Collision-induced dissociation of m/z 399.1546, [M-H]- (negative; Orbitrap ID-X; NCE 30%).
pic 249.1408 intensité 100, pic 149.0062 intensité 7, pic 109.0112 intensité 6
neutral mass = 400.1621
formula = C22H25FN2O2S
name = N-[(3-FLUOROPHENYL)METHYL]-3-METHYL-1-[2-(PHENYLSULFANYL)ACETYL]PIPERIDINE-3-CARBOXAMIDE
smiles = C1(C)(C(=O)NCc2cccc(F)c2)CCCN(C(=O)CSc2ccccc2)C1
